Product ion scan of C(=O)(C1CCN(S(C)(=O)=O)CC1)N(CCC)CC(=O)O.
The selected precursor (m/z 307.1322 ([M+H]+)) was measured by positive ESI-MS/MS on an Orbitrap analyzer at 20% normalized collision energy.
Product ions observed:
162.058	100	C6H12NO2S+
118.086	87	C5H12NO2+
190.053	35	C7H12NO3S+
72.081	28	C4H10N+
289.122	10	C12H21N2O4S+
208.064	9
307.132	8	C12H23N2O5S+
108.011	3	C2H6NO2S+
84.081	2	C5H10N+
